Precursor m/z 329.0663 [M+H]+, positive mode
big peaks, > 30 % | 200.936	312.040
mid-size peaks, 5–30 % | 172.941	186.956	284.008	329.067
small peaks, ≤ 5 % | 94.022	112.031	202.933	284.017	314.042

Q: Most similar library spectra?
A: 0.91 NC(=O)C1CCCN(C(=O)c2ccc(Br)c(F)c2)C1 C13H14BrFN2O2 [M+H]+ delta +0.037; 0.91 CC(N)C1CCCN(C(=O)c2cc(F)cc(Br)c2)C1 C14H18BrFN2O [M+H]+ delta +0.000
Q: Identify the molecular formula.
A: C14H18BrFN2O
Q: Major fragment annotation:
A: 312.040 C14H16BrFNO+, 200.936 C7H3BrFO+, 172.941 C6H3BrF+
Q: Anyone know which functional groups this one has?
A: amide; primary amine; benzene ring; piperidine; aryl fluoride; aryl bromide
Q: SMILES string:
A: C1CCCN(C(=O)c2cc(F)ccc2Br)C1CCN
Q: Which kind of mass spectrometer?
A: Bruker timsTOF Pro 2
Q: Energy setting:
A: 20/40/60 eV combined
Q: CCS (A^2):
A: 165.2
